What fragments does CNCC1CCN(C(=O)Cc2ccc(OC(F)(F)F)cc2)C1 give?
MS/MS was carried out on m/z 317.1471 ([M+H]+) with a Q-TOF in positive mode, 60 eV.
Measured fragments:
175.0369:999[C8H6F3O+] 127.0365:30 109.0451:432 84.0813:172[C5H10N+] 83.0295:57 68.9951:78[CF3+]
